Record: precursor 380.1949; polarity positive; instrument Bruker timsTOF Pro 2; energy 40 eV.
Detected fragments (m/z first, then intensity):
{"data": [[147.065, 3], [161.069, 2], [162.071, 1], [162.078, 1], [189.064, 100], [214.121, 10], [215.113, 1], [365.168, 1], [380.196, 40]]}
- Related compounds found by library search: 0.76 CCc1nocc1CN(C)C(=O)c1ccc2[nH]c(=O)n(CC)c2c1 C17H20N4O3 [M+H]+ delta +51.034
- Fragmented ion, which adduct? [M+Na]+
- Monoisotopic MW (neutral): 357.2052
- Molecular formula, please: C20H27N3O3
- Assigned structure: COc1cccc(CC2CCCN2C(=O)NC2CCN(C3CC3)C2=O)c1
